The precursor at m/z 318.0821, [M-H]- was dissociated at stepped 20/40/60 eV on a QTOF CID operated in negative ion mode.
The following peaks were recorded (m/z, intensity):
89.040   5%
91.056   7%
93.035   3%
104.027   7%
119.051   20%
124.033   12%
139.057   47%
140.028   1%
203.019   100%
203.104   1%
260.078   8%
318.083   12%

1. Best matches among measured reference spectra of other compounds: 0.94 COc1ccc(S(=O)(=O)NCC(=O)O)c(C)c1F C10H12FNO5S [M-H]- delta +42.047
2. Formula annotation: C13H18FNO5S
3. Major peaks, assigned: 260.078 C11H15FNO3S-; 203.019 C8H8FO3S-; 139.057 C8H8FO-; 124.033 C7H5FO-; 119.051 C8H7O-; 104.027 C7H4O-
4. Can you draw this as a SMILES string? CCCN(CC(=O)O)S(=O)(=O)c1ccc(OC)c(F)c1C
